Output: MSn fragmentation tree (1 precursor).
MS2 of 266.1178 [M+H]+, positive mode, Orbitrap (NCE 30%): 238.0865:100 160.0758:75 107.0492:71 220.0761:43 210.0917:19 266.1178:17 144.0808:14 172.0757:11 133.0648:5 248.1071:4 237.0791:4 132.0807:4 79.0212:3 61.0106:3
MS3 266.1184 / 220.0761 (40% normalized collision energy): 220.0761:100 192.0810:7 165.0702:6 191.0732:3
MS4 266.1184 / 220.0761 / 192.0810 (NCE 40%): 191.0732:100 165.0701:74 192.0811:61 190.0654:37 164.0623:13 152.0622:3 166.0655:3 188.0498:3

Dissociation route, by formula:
C17H16NO2+, minus C2H6O gives C15H10NO+, minus CO gives C14H10N+
1. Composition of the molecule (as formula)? C17H15NO2
2. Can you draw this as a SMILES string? CCOc1ccccc1C=C1C(=O)Nc2ccccc21
